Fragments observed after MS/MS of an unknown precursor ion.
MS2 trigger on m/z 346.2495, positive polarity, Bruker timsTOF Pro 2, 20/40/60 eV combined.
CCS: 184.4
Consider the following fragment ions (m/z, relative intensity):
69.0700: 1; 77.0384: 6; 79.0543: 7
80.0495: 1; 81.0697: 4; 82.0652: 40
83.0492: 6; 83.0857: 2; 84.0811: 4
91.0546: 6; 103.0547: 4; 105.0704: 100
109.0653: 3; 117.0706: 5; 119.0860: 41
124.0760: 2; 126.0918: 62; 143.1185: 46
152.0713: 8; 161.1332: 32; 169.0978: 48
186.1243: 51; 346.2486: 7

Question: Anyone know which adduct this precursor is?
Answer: [M+H]+
Question: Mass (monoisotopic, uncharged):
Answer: 345.2416
Question: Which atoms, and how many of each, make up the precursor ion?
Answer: C20H32N3O2+
Question: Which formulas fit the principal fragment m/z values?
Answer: 186.1243 C8H16N3O2+; 169.0978 C8H13N2O2+; 161.1332 C12H17+; 152.0713 C8H10NO2+; 143.1185 C7H15N2O+; 126.0918 C7H12NO+; 105.0704 C8H9+; 82.0652 C5H8N+
Question: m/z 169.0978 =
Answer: C8H13N2O2+
Question: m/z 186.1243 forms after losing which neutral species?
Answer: C12H16
Question: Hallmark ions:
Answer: 91.0546 = benzyl/tropylium, 77.0384 = phenyl
Question: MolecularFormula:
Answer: C20H31N3O2
Question: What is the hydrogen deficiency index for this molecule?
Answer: 7
Question: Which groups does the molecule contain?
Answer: amide; urea; benzene ring; piperidine
Question: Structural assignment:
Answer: Cc1ccccc1C(NC(=O)N1CCC(CC(N)=O)CC1)C(C)(C)C
